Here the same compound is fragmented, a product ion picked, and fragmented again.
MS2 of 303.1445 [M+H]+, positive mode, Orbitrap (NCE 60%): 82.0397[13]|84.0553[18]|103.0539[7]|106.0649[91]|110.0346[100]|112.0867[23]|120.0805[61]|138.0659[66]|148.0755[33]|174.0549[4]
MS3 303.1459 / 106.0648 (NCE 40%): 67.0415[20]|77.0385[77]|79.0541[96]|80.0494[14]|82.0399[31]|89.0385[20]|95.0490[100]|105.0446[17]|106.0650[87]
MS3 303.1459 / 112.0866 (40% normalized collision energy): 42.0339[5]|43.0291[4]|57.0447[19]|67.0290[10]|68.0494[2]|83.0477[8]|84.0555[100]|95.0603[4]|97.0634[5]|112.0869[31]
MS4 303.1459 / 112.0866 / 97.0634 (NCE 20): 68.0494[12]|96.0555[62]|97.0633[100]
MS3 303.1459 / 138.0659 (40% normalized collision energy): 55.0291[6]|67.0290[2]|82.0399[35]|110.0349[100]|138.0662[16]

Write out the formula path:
C15H19N4O3+, minus C8H11N3O3 gives C7H8N+
C15H19N4O3+, minus C10H9NO3 gives C5H10N3+, minus CH3 gives C4H7N3+
C15H19N4O3+, minus C9H11NO2 gives C6H8N3O+
Formula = C15H18N4O3
Smiles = CCn1ccc(NC(=O)Nc2cccc(CCC(=O)O)c2)n1
